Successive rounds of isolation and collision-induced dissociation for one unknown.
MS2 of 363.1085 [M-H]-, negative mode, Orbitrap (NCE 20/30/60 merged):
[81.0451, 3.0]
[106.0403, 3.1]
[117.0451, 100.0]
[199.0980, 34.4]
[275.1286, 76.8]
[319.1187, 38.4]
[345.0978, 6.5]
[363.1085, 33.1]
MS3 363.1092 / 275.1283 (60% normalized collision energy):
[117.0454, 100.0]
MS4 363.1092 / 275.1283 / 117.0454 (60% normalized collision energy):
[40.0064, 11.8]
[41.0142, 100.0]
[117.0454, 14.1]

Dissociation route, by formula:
C19H15N4O4-, minus C2O4 gives C17H15N4-
FORMULA	C19H16N4O4
SMILES	Cc1cc(Nc2ccccc2C(=O)O)nc(Nc2cccc(C(=O)O)c2)n1
